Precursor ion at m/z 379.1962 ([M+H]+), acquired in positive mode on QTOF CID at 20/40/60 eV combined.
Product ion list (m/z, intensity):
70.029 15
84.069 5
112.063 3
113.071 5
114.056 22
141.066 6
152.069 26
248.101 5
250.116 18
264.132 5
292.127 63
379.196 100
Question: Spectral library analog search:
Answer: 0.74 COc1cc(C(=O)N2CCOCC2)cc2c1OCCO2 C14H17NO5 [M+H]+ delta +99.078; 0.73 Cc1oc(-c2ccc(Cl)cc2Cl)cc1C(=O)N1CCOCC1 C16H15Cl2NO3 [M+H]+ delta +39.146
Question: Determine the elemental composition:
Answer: C16H25F3N4O3
Question: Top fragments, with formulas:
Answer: 292.127 C12H17F3N3O2+; 264.132 C11H17F3N3O+; 250.116 C10H15F3N3O+; 248.101 C10H13F3N3O+; 152.069 C6H9F3N+; 114.056 C5H8NO2+; 84.069 C4H8N2+; 70.029 C3H4NO+
Question: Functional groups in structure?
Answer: lactam, tertiary amine, urea, piperazine, morpholine, trifluoromethyl
Question: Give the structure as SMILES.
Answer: O=C1C(N2CCN(C(=O)N3CCOCC3)CC2)CCCN1CC(F)(F)F
